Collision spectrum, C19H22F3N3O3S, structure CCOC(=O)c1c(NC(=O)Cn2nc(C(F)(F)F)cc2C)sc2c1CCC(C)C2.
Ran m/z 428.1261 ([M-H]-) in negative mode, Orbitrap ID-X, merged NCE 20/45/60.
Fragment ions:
68.995 = 16 / 119.024 = 12 / 123.036 = 7 / 143.042 = 60 / 148.076 = 7 / 149.032 = 47 / 150.001 = 16 / 163.048 = 15 / 165.061 = 7 / 176.053 = 7 / 189.027 = 31 / 192.048 = 74 / 338.094 = 8 / 338.111 = 5 / 382.083 = 16 / 428.126 = 100
